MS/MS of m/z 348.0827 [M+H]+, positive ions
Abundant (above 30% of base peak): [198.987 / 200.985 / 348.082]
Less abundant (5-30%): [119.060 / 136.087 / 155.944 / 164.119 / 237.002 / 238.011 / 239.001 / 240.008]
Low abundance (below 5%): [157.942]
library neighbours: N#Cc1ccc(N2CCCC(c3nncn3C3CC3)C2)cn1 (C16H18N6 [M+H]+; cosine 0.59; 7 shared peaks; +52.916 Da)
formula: C15H18BrN5
fragments: 238.011 C10H11BrN2+, 237.002 C10H10BrN2+, 198.987 C7H8BrN2+, 164.119 C9H14N3+, 155.944 C5H3BrN+, 136.087 C7H10N3+, 119.060 C7H7N2+
groups: pyridine; piperidine; aryl bromide
smiles: Brc1cncc(N2CCCC(c3nncn3C3CC3)C2)c1
instrument: Bruker timsTOF Pro 2
collision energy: stepped 20/40/60 eV
ccs: 175.3
